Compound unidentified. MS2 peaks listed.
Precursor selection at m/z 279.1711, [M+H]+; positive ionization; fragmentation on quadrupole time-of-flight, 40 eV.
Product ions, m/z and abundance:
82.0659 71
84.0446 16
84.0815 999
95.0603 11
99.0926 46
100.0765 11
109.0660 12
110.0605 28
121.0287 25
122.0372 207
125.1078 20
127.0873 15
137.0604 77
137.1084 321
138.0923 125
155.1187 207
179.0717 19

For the [M+H]+ case the neutral comes to 279.1711 - 1.0073 = 278.1638 Da.
10 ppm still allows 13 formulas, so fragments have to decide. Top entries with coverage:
C8H22N8OS +0.3 ppm, 99%
C15H22N2O3 +2.8 ppm, 100%
C10H23ClN6O +5.9 ppm, 77%
C9H23N6O2P +6.5 ppm, 95%
C8H19FN8O2 +8.4 ppm, 95%
Final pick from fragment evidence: C15H22N2O3, at +2.8 ppm, RDBE 6.
Fragment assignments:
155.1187 C8H15N2O+, loss of C7H8O2
138.0923 C8H12NO+, loss of C7H11NO2
137.1084 C8H13N2+, loss of C7H10O3
122.0372 C7H6O2+, loss of C8H17N2O
84.0815 C5H10N+, loss of C10H13NO3; tetrahydropyridinium (piperidine type)
Matched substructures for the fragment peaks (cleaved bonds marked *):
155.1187 *CCC(=O)N1CCCC(N)C1
138.0923 *CCC(=O)N1CCCC(*)C1
122.0372 *Oc1ccccc1OC
Structure: COc1ccccc1OCCC(=O)N1CCCC(N)C1 (C15H22N2O3).
